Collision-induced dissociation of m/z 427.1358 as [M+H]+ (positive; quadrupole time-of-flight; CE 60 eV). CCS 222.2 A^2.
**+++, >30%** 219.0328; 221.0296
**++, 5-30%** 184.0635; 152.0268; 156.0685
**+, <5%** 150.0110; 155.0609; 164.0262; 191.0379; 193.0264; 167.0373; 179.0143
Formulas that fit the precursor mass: C22H23ClN4OS (+1.0 ppm), C11H26Cl2F2N8OS (-2.4 ppm), C12H23N6O9P (+5.0 ppm); 243 CHNOPSFCl formulas within 10 ppm
What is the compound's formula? C22H23ClN4OS
Which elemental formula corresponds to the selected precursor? C22H24ClN4OS+
Major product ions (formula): 156.0685 C10H8N2+; 155.0609 C10H7N2+
State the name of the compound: 1-(3-chlorophenyl)-5-methyl-N-{4-[(thiomorpholin-4-yl)methyl]phenyl}-1H-pyrazole-4-carboxamide
SMILES: Cc1c(C(=O)Nc2ccc(CN3CCSCC3)cc2)cnn1-c1cccc(Cl)c1
